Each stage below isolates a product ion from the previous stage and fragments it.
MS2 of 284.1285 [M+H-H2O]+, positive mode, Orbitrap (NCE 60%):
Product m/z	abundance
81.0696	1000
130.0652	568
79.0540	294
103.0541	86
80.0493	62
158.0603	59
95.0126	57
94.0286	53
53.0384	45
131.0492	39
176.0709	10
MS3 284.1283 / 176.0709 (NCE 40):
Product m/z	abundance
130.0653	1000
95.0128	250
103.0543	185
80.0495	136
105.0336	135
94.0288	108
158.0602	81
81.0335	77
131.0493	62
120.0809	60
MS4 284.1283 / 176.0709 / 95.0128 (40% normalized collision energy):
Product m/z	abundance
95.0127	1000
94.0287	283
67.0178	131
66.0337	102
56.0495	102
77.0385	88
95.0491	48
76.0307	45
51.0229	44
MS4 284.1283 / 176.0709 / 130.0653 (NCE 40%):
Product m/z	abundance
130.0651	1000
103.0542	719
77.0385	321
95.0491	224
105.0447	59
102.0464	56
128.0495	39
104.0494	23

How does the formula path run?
C17H18NO3+, minus C7H8O gives C10H10NO2+, minus C5H7N gives C5H3O2+
C17H18NO3+, minus C7H8O gives C10H10NO2+, minus CH2O2 gives C9H8N+
FORMULA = C17H19NO4
SMILES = O=C(NCC(O)c1ccc(-c2ccco2)o1)C1CC=CCC1
